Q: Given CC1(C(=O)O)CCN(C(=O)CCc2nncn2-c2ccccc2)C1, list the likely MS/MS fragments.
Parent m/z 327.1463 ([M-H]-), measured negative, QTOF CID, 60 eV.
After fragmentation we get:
81.0333   58 C5H5O- | 92.0511   6 C6H6N- | 94.0412   10 C4H4N3- | 117.0350   34 | 117.0462   100 | 128.0722   19 C6H10NO2- | 170.0734   12 C10H8N3- | 172.0880   5 C10H10N3-
Ion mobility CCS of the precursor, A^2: 174.9
